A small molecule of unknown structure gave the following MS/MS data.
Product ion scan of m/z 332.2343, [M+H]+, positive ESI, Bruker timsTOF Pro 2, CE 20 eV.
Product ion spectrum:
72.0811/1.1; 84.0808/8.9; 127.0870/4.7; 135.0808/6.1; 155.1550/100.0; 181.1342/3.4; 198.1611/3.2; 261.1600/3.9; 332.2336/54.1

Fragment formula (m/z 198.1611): C10H20N3O+. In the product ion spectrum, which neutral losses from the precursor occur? C4H9N (pyrrolidine) to 261.1600. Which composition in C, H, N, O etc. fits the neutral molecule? C19H29N3O2. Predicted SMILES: COc1ccccc1C(C)NC(=O)N1CCCC1CN1CCCC1.
